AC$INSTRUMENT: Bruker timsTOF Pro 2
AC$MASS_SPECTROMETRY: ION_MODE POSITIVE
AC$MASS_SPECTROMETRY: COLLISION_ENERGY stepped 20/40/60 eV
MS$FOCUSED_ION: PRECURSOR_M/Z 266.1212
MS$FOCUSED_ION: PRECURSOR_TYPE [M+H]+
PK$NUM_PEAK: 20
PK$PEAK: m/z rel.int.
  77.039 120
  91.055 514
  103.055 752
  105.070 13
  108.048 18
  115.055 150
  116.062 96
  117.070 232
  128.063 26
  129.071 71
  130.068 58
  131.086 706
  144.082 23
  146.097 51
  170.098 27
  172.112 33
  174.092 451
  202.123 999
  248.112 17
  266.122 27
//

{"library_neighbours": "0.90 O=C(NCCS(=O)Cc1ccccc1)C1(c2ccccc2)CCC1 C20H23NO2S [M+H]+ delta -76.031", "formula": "C14H19NO2S", "precursor_ion": "C14H20NO2S+", "smiles": "CS(=O)CCNC(=O)C1(c2ccccc2)CCC1"}
